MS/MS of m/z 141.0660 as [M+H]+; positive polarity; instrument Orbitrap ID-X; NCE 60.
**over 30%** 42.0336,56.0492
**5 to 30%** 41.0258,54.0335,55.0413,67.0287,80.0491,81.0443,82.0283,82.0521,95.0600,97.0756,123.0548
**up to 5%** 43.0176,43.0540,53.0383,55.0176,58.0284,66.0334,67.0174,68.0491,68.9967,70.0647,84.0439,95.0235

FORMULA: C6H8N2O2
FRAGMENTS: 123.0548 C6H7N2O+; 97.0756 C5H9N2+; 95.0600 C5H7N2+; 82.0521 C4H6N2+; 81.0443 C4H5N2+; 80.0491 C5H6N+; 67.0287 C3H3N2+
SMILES: Cc1nn(C)cc1C(=O)O
NAME: 1,3-Dimethyl-1H-pyrazole-4-carboxylic acid
